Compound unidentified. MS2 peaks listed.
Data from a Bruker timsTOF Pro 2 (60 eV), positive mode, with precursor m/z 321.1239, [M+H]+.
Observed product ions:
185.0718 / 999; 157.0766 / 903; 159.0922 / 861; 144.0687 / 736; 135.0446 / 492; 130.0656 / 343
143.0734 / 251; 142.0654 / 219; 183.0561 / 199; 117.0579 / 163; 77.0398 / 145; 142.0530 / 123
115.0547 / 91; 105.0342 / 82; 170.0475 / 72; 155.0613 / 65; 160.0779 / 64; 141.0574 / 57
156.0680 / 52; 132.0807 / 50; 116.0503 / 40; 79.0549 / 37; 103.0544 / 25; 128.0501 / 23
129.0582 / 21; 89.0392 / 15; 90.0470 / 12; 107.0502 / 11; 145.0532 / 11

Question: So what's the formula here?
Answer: C19H16N2O3
Question: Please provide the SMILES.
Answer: Cc1ccc(NC(=O)Cc2ccc3c(c2)OCO3)c2cccnc12
